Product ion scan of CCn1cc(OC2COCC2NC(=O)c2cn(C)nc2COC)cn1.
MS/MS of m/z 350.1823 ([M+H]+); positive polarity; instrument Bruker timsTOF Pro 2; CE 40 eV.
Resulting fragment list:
<peaks>
123.056;631 C6H7N2O+
125.071;86 C6H9N2O+
138.067;224 C6H8N3O+
148.051;105 C7H6N3O+
150.067;139 C7H8N3O+
153.066;388 C7H9N2O2+
178.098;177 C9H12N3O+
187.062;115
204.066;60
205.073;1000
217.109;54
233.104;255
</peaks>
